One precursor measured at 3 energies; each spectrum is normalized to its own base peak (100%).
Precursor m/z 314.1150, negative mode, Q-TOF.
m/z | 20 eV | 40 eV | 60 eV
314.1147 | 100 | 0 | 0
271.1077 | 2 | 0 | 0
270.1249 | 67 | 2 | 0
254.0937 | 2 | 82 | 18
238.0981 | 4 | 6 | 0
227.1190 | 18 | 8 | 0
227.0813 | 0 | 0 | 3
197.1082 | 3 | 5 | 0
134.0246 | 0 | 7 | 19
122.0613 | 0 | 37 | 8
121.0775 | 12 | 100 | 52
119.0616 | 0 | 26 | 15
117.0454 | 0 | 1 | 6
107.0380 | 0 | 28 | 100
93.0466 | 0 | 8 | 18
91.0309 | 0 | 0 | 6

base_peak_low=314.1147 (C16H16N3O4-); base_peak_high=107.0380 (C6H5NO-)
1. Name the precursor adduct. [M-H]-
2. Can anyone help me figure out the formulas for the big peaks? 270.1249 C15H16N3O2-; 254.0937 C14H12N3O2-; 134.0246 C7H4NO2-; 122.0613 C7H8NO-; 121.0775 C7H9N2-; 119.0616 C7H7N2-; 107.0380 C6H5NO-; 93.0466 C5H5N2-
3. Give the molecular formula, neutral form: C16H17N3O4
4. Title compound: 2-methoxy-4-(4,5,6,7-tetrahydro-1H-indazole-3-amido)benzoic acid
5. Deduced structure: COc1cc(NC(=O)c2n[nH]c3c2CCCC3)ccc1C(=O)O
